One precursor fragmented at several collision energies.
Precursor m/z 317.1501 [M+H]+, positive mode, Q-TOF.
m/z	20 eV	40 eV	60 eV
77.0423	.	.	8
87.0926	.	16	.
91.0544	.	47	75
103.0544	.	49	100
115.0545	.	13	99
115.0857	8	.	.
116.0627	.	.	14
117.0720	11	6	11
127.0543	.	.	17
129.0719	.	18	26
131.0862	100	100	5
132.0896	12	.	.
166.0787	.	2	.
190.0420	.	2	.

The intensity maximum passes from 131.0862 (C10H11+) at low energy to 103.0544 (C8H7+) at high energy.
Q: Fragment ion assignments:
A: 131.0862 C10H11+; 129.0719 C10H9+; 127.0543 C10H7+; 117.0720 C9H9+; 116.0627 C9H8+; 115.0545 C9H7+; 103.0544 C8H7+; 91.0544 C7H7+
Q: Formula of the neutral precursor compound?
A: C17H20N2O4
Q: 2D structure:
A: O=C(O)C(=O)N1CCN(C(=O)C2(c3ccccc3)CCC2)CC1
